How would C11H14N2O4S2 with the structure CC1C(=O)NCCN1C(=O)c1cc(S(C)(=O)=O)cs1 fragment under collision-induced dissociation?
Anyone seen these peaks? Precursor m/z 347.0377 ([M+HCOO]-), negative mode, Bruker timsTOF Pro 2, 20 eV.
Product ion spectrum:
strong (>30%): 139.052 [C6H7N2O2-] 301.033 [C11H13N2O4S2-]
medium (5-30%): 160.975 [C5H5O2S2-]
weak (<5%): 197.041 [C8H9N2O2S-]
Collision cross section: 174.6
